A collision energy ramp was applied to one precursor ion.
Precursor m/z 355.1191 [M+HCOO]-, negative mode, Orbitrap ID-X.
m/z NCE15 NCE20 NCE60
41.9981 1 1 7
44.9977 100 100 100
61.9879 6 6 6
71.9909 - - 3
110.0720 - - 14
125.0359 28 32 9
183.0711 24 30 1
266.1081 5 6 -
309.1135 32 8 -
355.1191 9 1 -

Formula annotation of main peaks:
309.1135 C12H17N6O2S-; 183.0711 C7H11N4S-; 125.0359 C5H5N2O2-; 110.0720 C5H8N3-
State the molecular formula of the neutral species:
C12H18N6O2S
Deduced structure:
Cc1nsc(N2CCN(C(=O)C3(NC(N)=O)CC3)CC2)n1
